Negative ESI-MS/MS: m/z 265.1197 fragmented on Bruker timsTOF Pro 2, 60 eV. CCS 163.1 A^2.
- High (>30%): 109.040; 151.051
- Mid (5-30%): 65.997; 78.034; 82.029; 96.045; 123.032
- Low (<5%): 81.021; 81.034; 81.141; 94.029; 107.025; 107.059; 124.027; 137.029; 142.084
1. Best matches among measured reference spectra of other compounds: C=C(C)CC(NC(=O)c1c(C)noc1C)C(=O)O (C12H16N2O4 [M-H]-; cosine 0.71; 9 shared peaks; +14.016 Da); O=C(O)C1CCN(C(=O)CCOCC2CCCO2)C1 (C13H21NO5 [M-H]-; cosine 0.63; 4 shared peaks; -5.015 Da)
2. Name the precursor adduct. [M-H]-
3. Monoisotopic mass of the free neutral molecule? 266.1267
4. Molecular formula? C13H18N2O4
5. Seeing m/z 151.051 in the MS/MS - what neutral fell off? C6H10O2
6. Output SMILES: Cc1noc(C)c1C(=O)N1CC(C)C(C)(C(=O)O)C1
